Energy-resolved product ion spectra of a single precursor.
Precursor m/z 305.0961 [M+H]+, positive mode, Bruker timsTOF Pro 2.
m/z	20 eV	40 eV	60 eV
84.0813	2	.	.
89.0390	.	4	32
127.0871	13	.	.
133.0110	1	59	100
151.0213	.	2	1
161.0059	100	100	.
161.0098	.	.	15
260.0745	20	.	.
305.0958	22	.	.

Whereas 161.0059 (C9H5OS+) is the most intense fragment under gentle conditions, 133.0110 (C8H5S+) prevails under harsh ones.
formula	C15H16N2O3S
smiles	NC(=O)C1(O)CCCN(C(=O)c2cccc3ccsc23)C1
name	1-(1-benzothiophene-7-carbonyl)-3-hydroxypiperidine-3-carboxamide
